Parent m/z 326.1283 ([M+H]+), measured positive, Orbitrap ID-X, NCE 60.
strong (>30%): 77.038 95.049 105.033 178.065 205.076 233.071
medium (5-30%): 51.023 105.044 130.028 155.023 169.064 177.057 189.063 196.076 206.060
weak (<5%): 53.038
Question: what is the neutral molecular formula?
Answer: C21H15N3O
Question: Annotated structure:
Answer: c1cc(C#N)ccc1C=Nc1ccccc1C(=O)Nc1ccccc1
